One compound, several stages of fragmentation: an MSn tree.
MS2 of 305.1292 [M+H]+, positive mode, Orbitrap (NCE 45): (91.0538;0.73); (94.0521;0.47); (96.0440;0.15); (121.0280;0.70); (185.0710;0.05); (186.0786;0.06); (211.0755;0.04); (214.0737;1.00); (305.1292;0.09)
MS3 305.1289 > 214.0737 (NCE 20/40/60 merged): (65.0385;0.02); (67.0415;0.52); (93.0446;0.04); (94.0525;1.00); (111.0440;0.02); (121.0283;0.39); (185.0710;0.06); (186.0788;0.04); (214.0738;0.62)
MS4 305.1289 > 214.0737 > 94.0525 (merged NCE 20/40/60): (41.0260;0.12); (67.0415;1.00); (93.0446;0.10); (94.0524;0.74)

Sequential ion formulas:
C19H17N2O2+ -(C7H7)-> C12H10N2O2+ -(C7H4O2)-> C5H6N2+
1. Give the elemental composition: C19H16N2O2
2. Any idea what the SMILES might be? O=C(Nc1cccnc1)c1ccc(OCc2ccccc2)cc1
